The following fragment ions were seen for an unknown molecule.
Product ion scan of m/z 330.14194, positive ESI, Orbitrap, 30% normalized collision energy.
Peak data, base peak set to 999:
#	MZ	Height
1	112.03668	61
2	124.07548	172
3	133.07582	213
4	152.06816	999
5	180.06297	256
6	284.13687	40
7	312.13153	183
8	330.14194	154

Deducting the [M+H]+ adduct from the precursor gives 330.14194 - 1.0073 = 329.1347 Da.
Of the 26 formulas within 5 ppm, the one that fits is C15H18F3N3O2 (-1.4 ppm, RDBE 7).
Which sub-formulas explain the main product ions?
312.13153 C15H17F3N3O+, loss of water (H2O)
284.13687 C14H17F3N3+, loss of CH2O2
180.06297 C7H9F3NO+, loss of C8H10N2O
152.06816 C6H9F3N+, loss of C9H10N2O2
133.07582 C8H9N2+, loss of C7H10F3NO2
112.03668 C3H5F3N+, loss of C12H14N2O2
Taken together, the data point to CCc1ccnc(C(=O)NC2CCCN(CC(F)(F)F)C2=O)c1 (C15H18F3N3O2).
